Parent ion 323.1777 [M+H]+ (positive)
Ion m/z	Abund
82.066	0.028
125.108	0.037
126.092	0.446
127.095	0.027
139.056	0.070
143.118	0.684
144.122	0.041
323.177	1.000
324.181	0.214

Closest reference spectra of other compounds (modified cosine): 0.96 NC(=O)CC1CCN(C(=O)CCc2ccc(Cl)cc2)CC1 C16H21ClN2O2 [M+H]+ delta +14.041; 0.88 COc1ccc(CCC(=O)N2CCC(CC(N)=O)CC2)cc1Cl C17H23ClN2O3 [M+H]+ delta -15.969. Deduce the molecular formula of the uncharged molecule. C17H23FN2O3. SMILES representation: COc1ccc(CCC(=O)N2CCC(CC(N)=O)CC2)cc1F. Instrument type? Bruker timsTOF Pro 2. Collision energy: 20 eV.
